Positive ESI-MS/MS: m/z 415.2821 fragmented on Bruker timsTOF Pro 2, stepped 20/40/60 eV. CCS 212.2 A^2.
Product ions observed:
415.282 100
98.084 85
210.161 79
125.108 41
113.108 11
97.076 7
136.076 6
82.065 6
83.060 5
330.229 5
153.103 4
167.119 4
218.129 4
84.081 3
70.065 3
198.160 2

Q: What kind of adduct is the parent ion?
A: [M+H]+
Q: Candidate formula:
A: C22H34N6O2
Q: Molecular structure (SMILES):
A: CC(C(=O)NC1CC1)N1CCN(CCC(=O)N2CCN(c3ccccn3)CC2)CC1
